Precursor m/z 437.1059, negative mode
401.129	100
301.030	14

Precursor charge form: [M+Cl]-. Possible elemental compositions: C14H25F2N2O7P (-0.6 ppm), C19H22N4O4S (+0.8 ppm), C15H27FO9S (+1.3 ppm), C22H19ClN6 (+1.3 ppm), C17H24F5O3P (-4.5 ppm); 79 CHNOPSFCl formulas within 5 ppm. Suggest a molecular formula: C19H22N4O4S. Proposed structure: CCN(c1ccccc1)S(=O)(=O)c1cc(-c2[nH]ncc2C(=O)N(C)C)oc1C. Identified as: 5-{4-[ETHYL(PHENYL)SULFAMOYL]-5-METHYLFURAN-2-YL}-N,N-DIMETHYL-1H-PYRAZOLE-4-CARBOXAMIDE. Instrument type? Orbitrap ID-X. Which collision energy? 15% (normalized).
